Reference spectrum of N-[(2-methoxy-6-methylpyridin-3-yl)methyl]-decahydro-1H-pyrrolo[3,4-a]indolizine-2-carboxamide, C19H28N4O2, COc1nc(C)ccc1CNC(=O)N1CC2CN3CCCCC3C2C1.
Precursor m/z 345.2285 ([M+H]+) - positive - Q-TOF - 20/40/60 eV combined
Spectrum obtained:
Large (above 30% of base peak): 106.0653 [C7H8N+], 136.0762 [C8H10NO+], 345.2289 [C19H29N4O2+] | Medium (5-30%): 77.0385 [C6H5+], 79.0544 [C6H7+], 84.0808 [C5H10N+], 98.0965 [C6H12N+], 108.0813 [C7H10N+], 165.1389 [C10H17N2+], 167.1549 [C10H19N2+], 193.1341 [C11H17N2O+], 302.2231 | Small (below 5%): 82.0650 [C5H8N+], 110.0602 [C6H8NO+], 122.0968 [C8H12N+], 124.0760 [C7H10NO+], 208.1450 [C11H18N3O+], 210.1603 [C11H20N3O+]
CCS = 175.3
